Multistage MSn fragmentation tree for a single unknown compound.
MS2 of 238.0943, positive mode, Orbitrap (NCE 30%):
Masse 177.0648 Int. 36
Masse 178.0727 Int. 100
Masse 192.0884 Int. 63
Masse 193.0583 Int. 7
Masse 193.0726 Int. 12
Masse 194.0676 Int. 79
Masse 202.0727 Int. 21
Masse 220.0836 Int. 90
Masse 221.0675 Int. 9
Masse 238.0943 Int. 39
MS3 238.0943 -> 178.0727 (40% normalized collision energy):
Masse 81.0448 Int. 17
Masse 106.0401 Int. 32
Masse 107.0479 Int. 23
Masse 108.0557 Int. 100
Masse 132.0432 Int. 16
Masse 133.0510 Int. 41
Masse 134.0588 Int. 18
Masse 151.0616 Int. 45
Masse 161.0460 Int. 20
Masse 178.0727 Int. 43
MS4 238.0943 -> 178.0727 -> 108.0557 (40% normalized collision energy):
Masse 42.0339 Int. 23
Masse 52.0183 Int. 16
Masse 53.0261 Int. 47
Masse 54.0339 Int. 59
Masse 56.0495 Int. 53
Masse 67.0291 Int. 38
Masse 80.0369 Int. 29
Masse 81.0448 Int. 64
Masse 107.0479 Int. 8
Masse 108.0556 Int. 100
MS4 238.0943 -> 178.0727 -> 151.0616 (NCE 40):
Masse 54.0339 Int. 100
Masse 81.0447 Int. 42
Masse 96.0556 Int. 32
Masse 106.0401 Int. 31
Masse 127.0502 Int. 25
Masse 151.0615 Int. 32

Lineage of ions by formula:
C9H12N5O3+ -(C2H4O2)-> C7H8N5O+ -(CHN)-> C6H7N4O+
In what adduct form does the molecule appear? [M+H]+. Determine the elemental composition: C9H11N5O3. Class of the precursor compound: Pteridines and derivatives / Pterins and derivatives. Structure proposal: CC(O)C(O)c1cnc2[nH]c(N)nc(=O)c2n1.
